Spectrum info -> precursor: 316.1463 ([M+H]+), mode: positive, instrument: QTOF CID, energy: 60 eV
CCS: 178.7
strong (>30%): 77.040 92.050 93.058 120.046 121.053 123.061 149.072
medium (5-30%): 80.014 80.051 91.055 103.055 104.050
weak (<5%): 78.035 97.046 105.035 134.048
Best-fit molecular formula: C17H18FN3O2
Structure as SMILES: Cc1ccc(CNC(=O)Cn2nc(C3CC3)ccc2=O)cc1F
